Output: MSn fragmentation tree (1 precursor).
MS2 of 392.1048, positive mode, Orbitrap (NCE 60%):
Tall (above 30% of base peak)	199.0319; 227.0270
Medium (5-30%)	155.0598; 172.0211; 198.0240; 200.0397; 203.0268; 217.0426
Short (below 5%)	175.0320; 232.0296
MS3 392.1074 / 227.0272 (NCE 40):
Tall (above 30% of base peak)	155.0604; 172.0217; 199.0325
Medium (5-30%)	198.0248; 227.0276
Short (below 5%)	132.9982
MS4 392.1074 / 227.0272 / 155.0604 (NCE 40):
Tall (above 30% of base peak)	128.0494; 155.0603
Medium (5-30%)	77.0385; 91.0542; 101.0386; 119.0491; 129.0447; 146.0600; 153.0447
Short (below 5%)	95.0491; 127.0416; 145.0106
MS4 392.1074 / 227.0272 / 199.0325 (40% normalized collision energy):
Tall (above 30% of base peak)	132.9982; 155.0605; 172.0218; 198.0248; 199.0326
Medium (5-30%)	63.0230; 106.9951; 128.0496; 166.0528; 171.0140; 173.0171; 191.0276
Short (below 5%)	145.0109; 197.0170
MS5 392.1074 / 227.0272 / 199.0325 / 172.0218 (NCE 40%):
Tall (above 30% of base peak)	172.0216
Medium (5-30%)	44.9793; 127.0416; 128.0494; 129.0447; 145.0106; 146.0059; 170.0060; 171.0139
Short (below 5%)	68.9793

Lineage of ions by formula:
C21H18N3O3S+, minus C9H11NO2 gives C12H7N2OS+, minus CO gives C11H7N2S+, minus CHN gives C10H6NS+
What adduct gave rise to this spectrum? [M+H]+
So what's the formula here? C21H17N3O3S
Enter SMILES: O=C(NC(Cc1ccccc1)C(=O)O)c1ccc2nc(-n3cccc3)sc2c1
